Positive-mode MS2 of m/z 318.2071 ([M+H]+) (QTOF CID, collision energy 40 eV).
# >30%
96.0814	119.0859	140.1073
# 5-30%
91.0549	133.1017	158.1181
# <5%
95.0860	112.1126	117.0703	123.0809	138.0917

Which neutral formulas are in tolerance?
C16H28FNO4 (-1.3 ppm), C19H27NO3 (+2.3 ppm), C9H25F2N7O3 (+3.6 ppm), C14H25F2N5O (-9.1 ppm); 12 CHNOPSFCl formulas within 10 ppm
Which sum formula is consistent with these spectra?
C19H27NO3
Label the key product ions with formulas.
158.1181 C8H16NO2+, 140.1073 C8H14NO+, 133.1017 C10H13+, 119.0859 C9H11+, 96.0814 C6H10N+
Notable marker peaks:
91.0549 = benzyl/tropylium
SMILES:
Cc1cc(C)ccc1CCC(=O)N1CCCC(CC(=O)O)CC1
